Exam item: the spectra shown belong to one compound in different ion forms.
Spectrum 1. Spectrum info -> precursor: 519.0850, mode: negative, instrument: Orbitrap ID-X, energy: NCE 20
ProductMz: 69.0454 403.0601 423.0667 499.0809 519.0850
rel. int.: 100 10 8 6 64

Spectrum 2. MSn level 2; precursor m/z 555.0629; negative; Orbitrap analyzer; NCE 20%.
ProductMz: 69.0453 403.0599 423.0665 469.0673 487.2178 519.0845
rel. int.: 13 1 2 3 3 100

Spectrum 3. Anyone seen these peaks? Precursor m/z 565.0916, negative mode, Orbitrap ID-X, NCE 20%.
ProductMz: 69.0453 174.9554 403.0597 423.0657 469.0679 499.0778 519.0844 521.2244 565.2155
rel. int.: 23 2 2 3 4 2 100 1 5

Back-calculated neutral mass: 520.0923 from 519.0850 as [M-H]-; 520.0935 from 555.0629 as [M+Cl]-; 520.0934 from 565.0916 as [M+HCOO]-.
Q: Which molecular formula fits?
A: C21H18ClF5N4O4
Q: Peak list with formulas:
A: from the [M+Cl]- precursor, 519.0845 C21H17ClF5N4O4-
Q: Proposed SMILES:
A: CCn1c(CO)nn(-c2cc(OC(C)C(F)(F)F)c(C(=O)Nc3c(F)cccc3Cl)cc2F)c1=O
